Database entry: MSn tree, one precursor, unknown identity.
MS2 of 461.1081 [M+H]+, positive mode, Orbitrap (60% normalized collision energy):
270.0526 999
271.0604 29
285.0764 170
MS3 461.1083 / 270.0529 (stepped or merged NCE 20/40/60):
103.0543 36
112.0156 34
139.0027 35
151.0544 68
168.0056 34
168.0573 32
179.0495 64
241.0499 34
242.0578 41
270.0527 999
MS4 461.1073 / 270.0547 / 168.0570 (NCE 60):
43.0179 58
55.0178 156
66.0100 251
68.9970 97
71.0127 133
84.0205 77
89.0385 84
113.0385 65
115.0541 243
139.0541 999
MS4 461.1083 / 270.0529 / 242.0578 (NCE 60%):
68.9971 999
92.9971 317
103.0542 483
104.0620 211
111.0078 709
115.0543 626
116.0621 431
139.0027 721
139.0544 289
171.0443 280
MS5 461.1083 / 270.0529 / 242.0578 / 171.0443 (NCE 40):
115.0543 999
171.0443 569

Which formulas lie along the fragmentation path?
C22H21O11+, minus C7H11O6 gives C15H10O5+, minus CO gives C14H10O4+
{"formula": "C22H20O11", "class": "Phenylpropanoids and polyketides > Flavonoids > Flavonoid glycosides", "name": "Wogonoside", "smiles": "COc1c(OC2OC(C(=O)O)C(O)C(O)C2O)cc(O)c2c(=O)cc(-c3ccccc3)oc12"}
